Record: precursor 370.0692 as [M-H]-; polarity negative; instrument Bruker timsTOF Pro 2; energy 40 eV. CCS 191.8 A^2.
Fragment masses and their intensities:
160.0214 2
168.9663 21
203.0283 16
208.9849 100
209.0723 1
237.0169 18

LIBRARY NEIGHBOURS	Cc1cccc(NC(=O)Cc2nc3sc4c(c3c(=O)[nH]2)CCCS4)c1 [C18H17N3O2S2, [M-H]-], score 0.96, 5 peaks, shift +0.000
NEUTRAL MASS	371.0762
CANDIDATE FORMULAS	C18H17N3O2S2 (+0.7 ppm), C23H11F2NO2 (+1.9 ppm), C15H19ClN3O4P (-10.0 ppm); 136 CHNOPSFCl formulas within 10 ppm
FORMULA	C18H17N3O2S2
PRECURSOR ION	C18H16N3O2S2-
FRAGMENTS	237.0169 C10H9N2OS2-, 208.9849 C8H5N2OS2-, 203.0283 C10H7N2OS-
NAME	N-(4-methylphenyl)-2-{3-oxo-8,10-dithia-4,6-diazatricyclo[7.4.0.0,2,7]trideca-1(9),2(7),5-trien-5-yl}acetamide
SMILES	Cc1ccc(NC(=O)Cc2nc3sc4c(c3c(=O)[nH]2)CCCS4)cc1
